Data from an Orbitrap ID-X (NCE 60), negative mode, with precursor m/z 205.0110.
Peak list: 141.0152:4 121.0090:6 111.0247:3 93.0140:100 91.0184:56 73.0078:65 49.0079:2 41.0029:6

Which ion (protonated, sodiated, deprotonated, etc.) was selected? [M-H]-. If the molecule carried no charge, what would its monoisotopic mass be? 206.0191. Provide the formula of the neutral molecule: C8H5F3O3. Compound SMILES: O=C(O)c1ccc(OC(F)F)c(F)c1. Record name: 4-(difluoromethoxy)-3-fluorobenzoic acid.
